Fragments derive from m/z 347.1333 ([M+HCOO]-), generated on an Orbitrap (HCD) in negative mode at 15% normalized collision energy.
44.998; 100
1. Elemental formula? C13H17F3N4O
2. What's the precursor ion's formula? C14H18F3N4O3-
3. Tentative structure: O=C(C1CCc2nncn2C1)N1CCC(C(F)(F)F)CC1
